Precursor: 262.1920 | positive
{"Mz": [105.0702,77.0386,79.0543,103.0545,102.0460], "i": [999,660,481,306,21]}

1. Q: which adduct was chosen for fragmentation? [M+H]+
2. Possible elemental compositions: C12H24FN3O2 (-2.0 ppm), C15H23N3O (+2.3 ppm), C13H28NO2P (-4.0 ppm), C14H28ClNO (-4.7 ppm), C8H20FN9 (+8.2 ppm)
3. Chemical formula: C15H23N3O
4. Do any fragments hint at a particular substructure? 77.0386 = phenyl
5. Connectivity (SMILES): c1(C)ccccc1CN1CCN(C(=O)C(C)N)CC1
6. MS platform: Bruker timsTOF Pro 2
7. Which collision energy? 60 eV
8. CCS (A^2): 163.6
